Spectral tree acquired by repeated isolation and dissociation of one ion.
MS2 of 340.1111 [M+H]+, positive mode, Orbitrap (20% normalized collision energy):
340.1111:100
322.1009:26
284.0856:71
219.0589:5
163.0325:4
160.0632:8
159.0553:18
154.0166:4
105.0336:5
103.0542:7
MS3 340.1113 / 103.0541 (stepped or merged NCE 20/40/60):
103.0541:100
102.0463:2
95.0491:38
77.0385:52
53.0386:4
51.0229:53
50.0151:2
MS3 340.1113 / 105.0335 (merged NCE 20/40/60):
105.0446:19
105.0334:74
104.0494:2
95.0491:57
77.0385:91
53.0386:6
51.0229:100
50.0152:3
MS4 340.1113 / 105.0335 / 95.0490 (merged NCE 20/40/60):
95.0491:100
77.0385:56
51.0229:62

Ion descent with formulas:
C18H18N3O2S+, minus C11H13N3OS gives C7H5O+
Proposed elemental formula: C18H17N3O2S
What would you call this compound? N-(4-{[(5-PHENYL-1,3,4-OXADIAZOL-2-YL)METHYL]SULFANYL}PHENYL)PROPANAMIDE
What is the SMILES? CCC(=O)Nc1ccc(SCc2nnc(-c3ccccc3)o2)cc1
